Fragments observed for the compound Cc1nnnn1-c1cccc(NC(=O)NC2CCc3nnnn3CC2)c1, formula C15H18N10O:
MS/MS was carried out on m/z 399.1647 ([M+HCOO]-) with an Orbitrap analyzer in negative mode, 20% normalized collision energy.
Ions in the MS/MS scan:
152.0935	9	C6H10N5-
174.0777	100	C8H8N5-
178.0726	3	C7H8N5O-
353.1584	90	C15H17N10O-
